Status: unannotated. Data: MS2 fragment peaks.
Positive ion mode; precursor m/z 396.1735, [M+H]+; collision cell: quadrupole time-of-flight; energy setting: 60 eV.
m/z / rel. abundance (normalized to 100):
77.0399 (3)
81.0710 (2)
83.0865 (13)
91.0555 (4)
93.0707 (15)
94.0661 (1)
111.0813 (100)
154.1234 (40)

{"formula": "C19H23F2N3O4", "smiles": "c1(OC(F)F)ccc(-c2noc(CN3CCC4(CCCOC4)C3)n2)cc1OC"}
